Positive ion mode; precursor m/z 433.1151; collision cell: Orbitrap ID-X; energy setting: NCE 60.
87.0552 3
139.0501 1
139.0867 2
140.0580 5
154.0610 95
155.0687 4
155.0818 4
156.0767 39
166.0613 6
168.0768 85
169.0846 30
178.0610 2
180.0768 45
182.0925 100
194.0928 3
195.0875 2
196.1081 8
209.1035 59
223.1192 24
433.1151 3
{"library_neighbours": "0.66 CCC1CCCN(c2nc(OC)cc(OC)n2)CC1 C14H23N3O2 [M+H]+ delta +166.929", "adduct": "[M+H]+", "candidate_formulas": "C17H19F3N4O4S (-0.2 ppm), C18H25Cl2F3O4 (-0.9 ppm), C20H21N2O7P (-1.9 ppm); 146 CHNOPSFCl formulas within 5 ppm", "formula": "C17H19F3N4O4S", "fragments": "209.1035 C9H13N4O2+; 182.0925 C8H12N3O2+; 180.0768 C8H10N3O2+; 168.0768 C7H10N3O2+; 154.0610 C6H8N3O2+", "rdbe": "9", "smiles": "O=S(=O)(c1ccc(C(F)(F)F)cc1)N1CCN(c2cc(OC)nc(OC)n2)CC1"}
